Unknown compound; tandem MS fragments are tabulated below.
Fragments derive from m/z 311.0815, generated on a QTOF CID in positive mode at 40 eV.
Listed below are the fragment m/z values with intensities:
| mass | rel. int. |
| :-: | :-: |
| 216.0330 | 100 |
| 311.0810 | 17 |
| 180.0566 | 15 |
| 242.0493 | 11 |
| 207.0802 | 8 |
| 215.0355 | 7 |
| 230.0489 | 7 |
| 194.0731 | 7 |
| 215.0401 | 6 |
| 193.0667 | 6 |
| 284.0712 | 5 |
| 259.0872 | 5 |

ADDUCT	[M+H]+
FORMULA	C15H11ClN6
SMILES	C(#N)c1cnc2c(Cl)cccc2c1N1CCn2ncnc2C1
NAME	8-chloro-4-{5H,6H,7H,8H-[1,2,4]triazolo[1,5-a]pyrazin-7-yl}quinoline-3-carbonitrile
